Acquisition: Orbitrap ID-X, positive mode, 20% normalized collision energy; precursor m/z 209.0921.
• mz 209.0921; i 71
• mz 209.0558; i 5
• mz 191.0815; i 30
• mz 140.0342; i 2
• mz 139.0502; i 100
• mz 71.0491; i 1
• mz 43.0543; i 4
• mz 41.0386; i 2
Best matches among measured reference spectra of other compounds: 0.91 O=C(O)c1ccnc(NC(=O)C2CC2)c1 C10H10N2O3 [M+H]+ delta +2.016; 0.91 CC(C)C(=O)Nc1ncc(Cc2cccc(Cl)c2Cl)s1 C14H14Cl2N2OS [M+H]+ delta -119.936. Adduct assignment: [M+H]+. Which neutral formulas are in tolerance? C10H12N2O3 (+0.2 ppm), C8H14F2N2S (+1.2 ppm), C5H13ClN6O (+4.3 ppm). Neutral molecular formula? C10H12N2O3. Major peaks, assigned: 191.0815 C10H11N2O2+, 139.0502 C6H7N2O2+, 43.0543 C3H7+. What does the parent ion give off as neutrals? H2O (water) to 191.0815. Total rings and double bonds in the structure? 6. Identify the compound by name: 2-isobutyramidoisonicotinic acid. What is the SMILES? CC(C)C(=O)Nc1cc(C(=O)O)ccn1.
